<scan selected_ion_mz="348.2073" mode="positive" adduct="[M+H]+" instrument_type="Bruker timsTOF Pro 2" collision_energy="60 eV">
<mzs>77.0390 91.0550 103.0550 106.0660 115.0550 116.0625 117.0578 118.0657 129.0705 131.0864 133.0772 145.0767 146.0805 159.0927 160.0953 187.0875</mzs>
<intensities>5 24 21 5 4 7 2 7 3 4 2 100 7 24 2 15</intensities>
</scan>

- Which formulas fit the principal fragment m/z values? 187.0875 C11H11N2O+, 159.0927 C10H11N2+, 145.0767 C9H9N2+, 118.0657 C8H8N+, 116.0625 C9H8+, 106.0660 C7H8N+, 103.0550 C8H7+, 91.0550 C7H7+
- State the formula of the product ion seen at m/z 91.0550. C7H7+
- Do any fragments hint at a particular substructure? 77.0390 = phenyl
- Which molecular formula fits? C22H25N3O
- Anyone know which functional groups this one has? amide; benzene ring; imidazole
- SMILES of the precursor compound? Cc1cccc2[nH]c(CCC(=O)N(C)CC3(c4ccccc4)CC3)nc12
